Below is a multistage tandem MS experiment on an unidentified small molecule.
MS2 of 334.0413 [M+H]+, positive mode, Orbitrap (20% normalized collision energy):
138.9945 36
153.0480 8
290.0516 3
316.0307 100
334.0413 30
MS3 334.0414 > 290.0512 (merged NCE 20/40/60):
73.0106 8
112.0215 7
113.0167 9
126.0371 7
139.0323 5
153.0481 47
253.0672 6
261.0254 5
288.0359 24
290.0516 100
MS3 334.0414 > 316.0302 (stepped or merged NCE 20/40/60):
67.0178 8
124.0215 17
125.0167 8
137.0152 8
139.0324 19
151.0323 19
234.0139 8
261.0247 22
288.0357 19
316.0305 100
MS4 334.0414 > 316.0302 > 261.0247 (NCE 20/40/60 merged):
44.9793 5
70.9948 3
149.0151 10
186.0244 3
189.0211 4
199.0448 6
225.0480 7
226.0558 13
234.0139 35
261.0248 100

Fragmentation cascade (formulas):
C15H13ClN3O2S+ -(CO2)-> C14H13ClN3S+
C15H13ClN3O2S+ -(H2O)-> C15H11ClN3OS+ -(C2HNO)-> C13H10ClN2S+
Which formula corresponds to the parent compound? C15H12ClN3O2S. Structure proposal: Cc1nc2scc(C)n2c(=O)c1NC(=O)c1ccc(Cl)cc1.
